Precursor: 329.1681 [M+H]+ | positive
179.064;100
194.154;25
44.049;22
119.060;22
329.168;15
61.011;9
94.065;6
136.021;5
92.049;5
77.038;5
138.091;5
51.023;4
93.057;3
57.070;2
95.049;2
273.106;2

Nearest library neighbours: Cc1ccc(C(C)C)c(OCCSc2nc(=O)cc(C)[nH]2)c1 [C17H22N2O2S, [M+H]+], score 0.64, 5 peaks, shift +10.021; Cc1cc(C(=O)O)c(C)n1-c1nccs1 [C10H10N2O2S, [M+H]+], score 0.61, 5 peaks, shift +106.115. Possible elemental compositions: C19H24N2OS (-0.3 ppm), C13H27Cl2FN4 (+3.5 ppm), C16H25FN2O2S (-3.8 ppm); 20 CHNOPSFCl formulas within 5 ppm. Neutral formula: C19H24N2OS. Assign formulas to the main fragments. 194.154 C12H20NO+; 179.064 C9H11N2S+; 44.049 C2H6N+. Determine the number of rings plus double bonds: 9. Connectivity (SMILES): CC(C)(C)c1ccc(OCCNC(=S)Nc2ccccc2)cc1. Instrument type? Orbitrap ID-X, MSn scans merged into one pseudo-MS2. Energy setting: stepped or merged NCE 20/30/40/60.
